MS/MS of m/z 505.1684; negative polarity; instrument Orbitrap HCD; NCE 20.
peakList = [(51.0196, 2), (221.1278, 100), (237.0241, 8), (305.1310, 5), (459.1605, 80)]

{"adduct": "[M+HCOO]-", "neutral_mass": "460.1700", "formula": "C23H29ClN4O2S", "smiles": "Cc1ncc(Cl)cc1NCc1ccc(C(=O)NC(CC2CCCC2)C(=O)NC2CC2)s1"}
